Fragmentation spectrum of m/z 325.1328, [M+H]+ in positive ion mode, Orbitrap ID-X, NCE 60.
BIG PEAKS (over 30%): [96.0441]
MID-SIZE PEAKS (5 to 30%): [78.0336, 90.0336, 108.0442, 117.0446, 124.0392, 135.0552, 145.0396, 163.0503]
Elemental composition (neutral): C14H20N4O3S. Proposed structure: CC(C)CCN(C)C(=O)c1nc(S(N)(=O)=O)c2ccccn12.
